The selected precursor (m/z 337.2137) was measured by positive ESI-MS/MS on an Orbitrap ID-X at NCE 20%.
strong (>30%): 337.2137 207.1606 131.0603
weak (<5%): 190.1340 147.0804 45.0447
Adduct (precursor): [M+H]+
Give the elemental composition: C19H24N6
Report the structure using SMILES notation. CCc1cc(N2CCC(NCc3ccc4nc[nH]c4c3)CC2)ncn1
